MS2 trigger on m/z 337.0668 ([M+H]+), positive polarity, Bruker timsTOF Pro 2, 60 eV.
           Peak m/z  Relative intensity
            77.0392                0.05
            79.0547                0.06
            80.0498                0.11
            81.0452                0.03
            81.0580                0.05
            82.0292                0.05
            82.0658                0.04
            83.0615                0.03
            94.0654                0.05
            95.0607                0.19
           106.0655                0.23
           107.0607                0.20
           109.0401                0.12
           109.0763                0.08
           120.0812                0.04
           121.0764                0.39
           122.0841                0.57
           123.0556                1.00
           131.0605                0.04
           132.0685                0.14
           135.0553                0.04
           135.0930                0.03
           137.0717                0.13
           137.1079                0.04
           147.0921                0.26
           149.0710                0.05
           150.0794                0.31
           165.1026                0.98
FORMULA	C14H17BrN4O
GROUPS	amide, pyridine, pyrazole, aryl bromide
SMILES	Cn1cc(C(=O)Nc2ccncc2Br)c(C(C)(C)C)n1
